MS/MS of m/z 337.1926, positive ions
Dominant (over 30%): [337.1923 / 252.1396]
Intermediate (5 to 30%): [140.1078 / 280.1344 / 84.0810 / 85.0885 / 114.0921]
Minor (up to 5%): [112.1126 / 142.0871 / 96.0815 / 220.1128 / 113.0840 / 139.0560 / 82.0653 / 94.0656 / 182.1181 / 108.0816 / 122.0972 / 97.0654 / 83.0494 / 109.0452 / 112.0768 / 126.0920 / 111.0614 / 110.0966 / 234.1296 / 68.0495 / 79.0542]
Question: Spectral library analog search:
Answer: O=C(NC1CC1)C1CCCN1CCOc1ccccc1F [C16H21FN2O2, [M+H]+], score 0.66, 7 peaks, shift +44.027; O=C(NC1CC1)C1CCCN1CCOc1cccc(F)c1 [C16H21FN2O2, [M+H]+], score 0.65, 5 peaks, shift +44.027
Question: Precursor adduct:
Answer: [M+H]+
Question: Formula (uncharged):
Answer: C18H25FN2O3
Question: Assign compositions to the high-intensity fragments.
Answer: 280.1344 C15H19FNO3+; 252.1396 C14H19FNO2+; 142.0871 C7H12NO2+; 140.1078 C8H14NO+; 114.0921 C6H12NO+; 112.1126 C7H14N+; 85.0885 C5H11N+; 84.0810 C5H10N+
Question: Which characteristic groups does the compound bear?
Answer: amide; alcohol; tertiary amine; benzene ring; piperidine; aryl fluoride
Question: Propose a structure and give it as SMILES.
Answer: O=C(NC1CC1)C(O)C1CCN(CCOc2ccc(F)cc2)CC1
Question: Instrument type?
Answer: Bruker timsTOF Pro 2
Question: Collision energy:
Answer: 20/40/60 eV combined
Question: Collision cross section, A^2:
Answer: 179.9
